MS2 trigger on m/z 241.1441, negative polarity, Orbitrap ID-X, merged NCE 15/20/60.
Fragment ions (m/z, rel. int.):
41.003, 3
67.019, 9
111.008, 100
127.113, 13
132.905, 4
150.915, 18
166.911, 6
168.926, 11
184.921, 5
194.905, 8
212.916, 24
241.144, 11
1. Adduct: [M-H]-
2. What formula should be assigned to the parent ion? C13H21O4-
3. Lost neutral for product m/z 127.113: C5H6O3
4. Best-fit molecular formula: C13H22O4
5. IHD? 3
6. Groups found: carboxylic acid, ester, long alkyl chain
7. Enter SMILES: C=C(CC(=O)OCCCCCCCC)C(=O)O
8. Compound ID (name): 4-Octyl Itaconate
